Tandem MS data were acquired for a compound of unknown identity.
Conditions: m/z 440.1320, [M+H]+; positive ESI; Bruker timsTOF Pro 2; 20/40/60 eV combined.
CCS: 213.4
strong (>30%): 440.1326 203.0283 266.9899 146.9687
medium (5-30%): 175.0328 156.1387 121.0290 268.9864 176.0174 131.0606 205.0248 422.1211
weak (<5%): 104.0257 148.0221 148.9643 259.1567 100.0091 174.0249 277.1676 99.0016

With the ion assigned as [M+H]+, the free molecule has mass 440.1320 - 1.0073 = 439.1247.
Searched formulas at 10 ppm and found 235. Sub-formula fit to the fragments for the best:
C16H26NO11P +0.9 ppm, 81%
C14H28F2NO8PS +1.3 ppm, 85%
C18H25Cl2F2N3O3 +1.4 ppm, 91%
C19H25N3O5S2 +2.6 ppm, 96%
Consensus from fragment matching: C19H25N3O5S2 (+2.6 ppm error, RDBE 9).
Taking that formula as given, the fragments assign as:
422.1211 C19H24N3O4S2+, loss of water (H2O)
203.0283 C10H7N2OS+, loss of C9H19NO4S
176.0174 C9H6NOS+, loss of C10H20N2O4S
156.1387 C9H18NO+, loss of C10H8N2O4S2
146.9687 C3H3N2OS2+, loss of C16H23NO4
100.0091 C3H4N2S+, loss of C16H22NO5S
The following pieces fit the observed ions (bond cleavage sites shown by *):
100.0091 *Nc1nccs1
Final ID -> O=C(c1ccc(S(=O)(=O)Nc2nccs2)cc1)N1CCC(CCO)(CCO)CC1 | C19H25N3O5S2
